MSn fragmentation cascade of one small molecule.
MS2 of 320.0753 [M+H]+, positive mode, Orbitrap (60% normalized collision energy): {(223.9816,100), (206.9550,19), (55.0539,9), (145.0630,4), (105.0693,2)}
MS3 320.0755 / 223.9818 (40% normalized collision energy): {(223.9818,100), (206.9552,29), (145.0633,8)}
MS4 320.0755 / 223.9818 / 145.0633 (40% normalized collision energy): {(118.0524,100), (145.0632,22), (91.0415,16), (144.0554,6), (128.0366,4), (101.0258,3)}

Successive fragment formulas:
C15H19BrN3+, minus C7H12 gives C8H7BrN3+, minus Br gives C8H7N3+
Formula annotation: C15H18BrN3. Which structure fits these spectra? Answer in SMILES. Brc1ccc2ncnc(NC3CCCCCC3)c2c1.
